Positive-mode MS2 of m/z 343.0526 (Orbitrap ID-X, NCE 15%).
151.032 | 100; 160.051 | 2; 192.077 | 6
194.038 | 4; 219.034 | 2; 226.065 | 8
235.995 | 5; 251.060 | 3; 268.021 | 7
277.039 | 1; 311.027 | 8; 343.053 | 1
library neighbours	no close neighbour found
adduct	[M+H]+
formula	C12H14N4O4S2
smiles	N(C(S)=NC(=O)OC)c1ccccc1NC(S)=NC(=O)OC
name	dimethyl 4,4-o-phenylene-bis (3-thiophanate)
